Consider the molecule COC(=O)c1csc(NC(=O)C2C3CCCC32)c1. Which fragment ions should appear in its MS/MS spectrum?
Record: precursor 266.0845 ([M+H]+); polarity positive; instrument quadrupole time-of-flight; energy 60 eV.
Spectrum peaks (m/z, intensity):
ion at 79.054, 1.00;
ion at 81.070, 0.67;
ion at 77.039, 0.45;
ion at 109.065, 0.14;
ion at 99.014, 0.04;
ion at 66.047, 0.03;
ion at 80.049, 0.02;
ion at 65.038, 0.02
CCS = 166.6
